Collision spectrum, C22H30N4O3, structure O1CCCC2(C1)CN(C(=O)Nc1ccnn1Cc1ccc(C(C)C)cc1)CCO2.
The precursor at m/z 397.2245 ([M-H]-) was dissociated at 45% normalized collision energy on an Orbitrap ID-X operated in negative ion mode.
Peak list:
240.114, 11 C14H14N3O-; 214.135, 12 C13H16N3-; 108.082, 6 C7H10N-; 99.045, 100 C5H7O2-
96.082, 71 C6H10N-; 81.033, 16 C3H3N3-; 69.034, 6 C4H5O-
